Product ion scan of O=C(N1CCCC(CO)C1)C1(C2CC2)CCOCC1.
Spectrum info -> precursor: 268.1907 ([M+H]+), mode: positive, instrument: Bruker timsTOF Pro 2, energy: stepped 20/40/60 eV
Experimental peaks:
- high: 79.054; 81.070; 95.086; 125.096; 268.191
- mid: 67.054; 77.039; 83.049; 88.039; 91.055; 98.097; 107.086; 116.107; 142.086; 156.139; 238.180
- low: 93.069; 97.101; 153.092; 250.180
Ion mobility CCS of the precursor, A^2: 157.9
